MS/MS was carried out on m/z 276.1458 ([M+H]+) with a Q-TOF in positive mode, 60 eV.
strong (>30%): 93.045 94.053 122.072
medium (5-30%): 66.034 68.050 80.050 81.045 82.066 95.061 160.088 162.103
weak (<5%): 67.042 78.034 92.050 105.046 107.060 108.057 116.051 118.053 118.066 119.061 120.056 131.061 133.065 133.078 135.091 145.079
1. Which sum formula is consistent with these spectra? C13H17N5O2
2. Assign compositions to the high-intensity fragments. 122.072 C6H8N3+, 94.053 C5H6N2+, 93.045 C5H5N2+
3. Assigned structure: Cn1cc(OC2CN(Cc3ncccn3)CC2O)cn1
